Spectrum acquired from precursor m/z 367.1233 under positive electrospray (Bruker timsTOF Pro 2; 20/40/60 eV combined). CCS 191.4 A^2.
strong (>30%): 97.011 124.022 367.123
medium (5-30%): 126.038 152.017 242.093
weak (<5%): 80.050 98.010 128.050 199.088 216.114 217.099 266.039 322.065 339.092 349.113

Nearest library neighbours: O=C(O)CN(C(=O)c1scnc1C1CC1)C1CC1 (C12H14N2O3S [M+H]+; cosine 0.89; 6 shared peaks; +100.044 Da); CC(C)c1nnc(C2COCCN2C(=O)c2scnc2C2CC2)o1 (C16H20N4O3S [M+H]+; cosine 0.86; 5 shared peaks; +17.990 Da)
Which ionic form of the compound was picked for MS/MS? [M+H]+
From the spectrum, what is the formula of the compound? C19H18N4O2S
Annotate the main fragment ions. 152.017 C7H6NOS+; 126.038 C6H8NS+; 124.022 C6H6NS+
Which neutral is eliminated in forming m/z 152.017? C12H13N3O
Sum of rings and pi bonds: 13
Structural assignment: CCNC(=O)c1cc(NC(=O)c2scnc2C2CC2)nc2ccccc12
Name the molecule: 2-(4-cyclopropyl-1,3-thiazole-5-amido)-N-ethylquinoline-4-carboxamide
